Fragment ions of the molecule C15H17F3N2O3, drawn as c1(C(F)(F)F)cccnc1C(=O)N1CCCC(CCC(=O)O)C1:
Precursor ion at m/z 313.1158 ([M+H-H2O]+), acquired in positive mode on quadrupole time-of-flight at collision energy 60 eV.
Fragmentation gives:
<peaks>
- 119.011 (57)
- 126.015 (273) = C6H2F2N+
- 126.024 (46)
- 146.022 (999) = C6H3F3N+
</peaks>
